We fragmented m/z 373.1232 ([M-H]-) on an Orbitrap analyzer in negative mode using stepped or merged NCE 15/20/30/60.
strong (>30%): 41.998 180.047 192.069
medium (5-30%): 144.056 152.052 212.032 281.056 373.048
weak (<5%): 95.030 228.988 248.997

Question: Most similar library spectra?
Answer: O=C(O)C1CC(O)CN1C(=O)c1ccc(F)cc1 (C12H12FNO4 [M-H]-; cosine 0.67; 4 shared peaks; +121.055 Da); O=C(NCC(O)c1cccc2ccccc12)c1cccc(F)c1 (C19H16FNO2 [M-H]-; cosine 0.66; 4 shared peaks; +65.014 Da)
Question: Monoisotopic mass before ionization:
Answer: 374.1303
Question: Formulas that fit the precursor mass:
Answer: C9H18ClF3N10O (-0.2 ppm), C17H16F2N6O2 (+0.5 ppm), C21H24Cl2N2 (-3.1 ppm); 56 CHNOPSFCl formulas within 5 ppm
Question: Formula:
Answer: C17H16F2N6O2
Question: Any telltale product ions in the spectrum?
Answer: 41.998 = cyanate
Question: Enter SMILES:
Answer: Cc1nnnn1-c1cc(NC(=O)NCC(O)c2ccc(F)cc2)ccc1F
